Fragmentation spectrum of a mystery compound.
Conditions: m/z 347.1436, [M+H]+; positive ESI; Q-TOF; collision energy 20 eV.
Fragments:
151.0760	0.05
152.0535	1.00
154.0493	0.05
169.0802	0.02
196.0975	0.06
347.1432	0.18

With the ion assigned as [M+H]+, the free molecule has mass 347.1436 - 1.0073 = 346.1363.
Taking C18H22N2O3S from the 77 candidates at 10 ppm (+3.5 ppm error, RDBE 9).
Annotated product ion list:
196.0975 C10H14NO3+, loss of C8H9NS
152.0535 C8H10NS+, loss of C10H13NO3
151.0760 C9H11O2+, loss of C9H12N2OS
Substructure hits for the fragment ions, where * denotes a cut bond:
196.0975 *NC(=O)Cc1ccc(OC)c(OC)c1
152.0535 *C1(c2nccs2)CCCC1
151.0760 *Cc1ccc(OC)c(OC)c1
ID: COc1ccc(CC(=O)NC2(c3nccs3)CCCC2)cc1OC  FORMULA: C18H22N2O3S
